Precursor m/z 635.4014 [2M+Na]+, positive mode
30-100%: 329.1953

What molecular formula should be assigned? C16H26N4O2. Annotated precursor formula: C32H52N8NaO4+. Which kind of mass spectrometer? Bruker timsTOF Pro 2. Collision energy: 20/40/60 eV combined. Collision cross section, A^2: 274.5.
